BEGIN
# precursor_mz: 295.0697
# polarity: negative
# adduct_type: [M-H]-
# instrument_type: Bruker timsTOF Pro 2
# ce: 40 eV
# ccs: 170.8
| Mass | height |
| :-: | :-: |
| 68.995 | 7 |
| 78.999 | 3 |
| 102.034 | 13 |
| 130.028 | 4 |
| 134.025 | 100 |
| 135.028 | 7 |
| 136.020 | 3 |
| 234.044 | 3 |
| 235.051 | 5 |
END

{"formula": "C14H11F3N2O2", "groups": "amide, benzene ring, pyridine, trifluoromethyl", "smiles": "O=C(Nc1ccccc1OCC(F)(F)F)c1ccncc1"}
